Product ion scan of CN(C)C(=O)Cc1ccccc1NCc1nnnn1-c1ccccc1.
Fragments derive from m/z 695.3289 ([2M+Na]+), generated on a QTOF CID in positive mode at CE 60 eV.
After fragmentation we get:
high, >30%	213.1004 [C11H14N2NaO+]
mid, 5-30%	118.0658 [C8H8N+],146.0618 [C9H8NO+],359.1593 [C18H20N6NaO+]
CCS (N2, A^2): 259.6
